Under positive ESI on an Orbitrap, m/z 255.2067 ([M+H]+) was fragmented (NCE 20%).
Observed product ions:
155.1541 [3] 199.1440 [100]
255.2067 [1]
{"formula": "C14H26N2O2", "smiles": "C1CC2(CCCNC2)CCN1C(=O)OC(C)(C)C"}
